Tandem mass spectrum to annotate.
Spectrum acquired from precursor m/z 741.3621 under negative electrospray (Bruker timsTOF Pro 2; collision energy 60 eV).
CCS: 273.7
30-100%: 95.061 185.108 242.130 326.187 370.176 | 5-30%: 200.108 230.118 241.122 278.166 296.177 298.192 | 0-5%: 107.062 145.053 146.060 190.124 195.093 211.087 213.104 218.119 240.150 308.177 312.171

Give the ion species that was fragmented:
[2M-H]-
What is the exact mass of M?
371.1845
Which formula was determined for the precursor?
C40H49N6O8-
What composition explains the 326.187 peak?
C19H24N3O2-
Q: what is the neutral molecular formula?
C20H25N3O4
Ring/double-bond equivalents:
10
What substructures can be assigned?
carboxylic acid; amide; benzene ring; pyrazole
Predicted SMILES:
Cc1cc(C)n(Cc2cccc(C(=O)N(CC(=O)O)C3CCOCC3)c2)n1
